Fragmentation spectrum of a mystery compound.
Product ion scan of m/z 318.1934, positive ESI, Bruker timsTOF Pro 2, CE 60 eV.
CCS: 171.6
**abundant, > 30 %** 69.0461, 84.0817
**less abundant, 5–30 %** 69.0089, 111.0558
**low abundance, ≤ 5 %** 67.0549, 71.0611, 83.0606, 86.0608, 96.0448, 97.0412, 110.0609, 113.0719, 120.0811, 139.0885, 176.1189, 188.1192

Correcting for [M+H]+, the parent compound comes out at 318.1934 - 1.0073 = 317.1861 Da.
Accurate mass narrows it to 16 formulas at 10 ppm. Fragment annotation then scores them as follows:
C13H24FN5O3 -0.6 ppm, 100%
C14H28N3O3P -2.2 ppm, 99%
C16H23N5O2 +3.0 ppm, 100%
Tied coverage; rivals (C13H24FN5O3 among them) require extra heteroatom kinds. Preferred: C16H23N5O2, +3.0 ppm, RDBE 8.
Annotated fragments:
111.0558 C5H7N2O+, loss of C11H17N3O
86.0608 C4H8NO+, loss of C12H16N4O
84.0817 C5H10N+, loss of C11H14N4O2
71.0611 C3H7N2+, loss of C13H17N3O2
69.0461 C3H5N2+, loss of C13H19N3O2
69.0089 C2HN2O+, loss of C14H23N3O
Interpreted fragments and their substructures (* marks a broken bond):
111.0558 *Cc1nc(CC)no1
86.0608 *CCCC(=O)N*
84.0817 *NC1CCCC1*
69.0461 *n1ccnc1
The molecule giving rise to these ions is C1(n2ccnc2)CCCC1NC(=O)CCCc1nc(CC)no1 (C16H23N5O2).
